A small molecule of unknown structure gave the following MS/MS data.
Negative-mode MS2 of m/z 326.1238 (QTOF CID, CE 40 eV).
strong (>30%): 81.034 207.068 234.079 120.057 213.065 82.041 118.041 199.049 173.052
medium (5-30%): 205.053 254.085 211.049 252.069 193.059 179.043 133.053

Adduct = [M-H]-
Neutral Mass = 327.1307
Fragments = 207.068 C12H7N4-; 120.057 C6H6N3-; 81.034 C5H5O-
Formula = C14H16F3N5O
Smiles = COC1CC(c2ncn[nH]2)N(Cc2ccc(C(F)(F)F)cn2)C1
Name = 2-{[(2S,4R)-4-methoxy-2-(1H-1,2,4-triazol-5-yl)pyrrolidin-1-yl]methyl}-5-(trifluoromethyl)pyridine
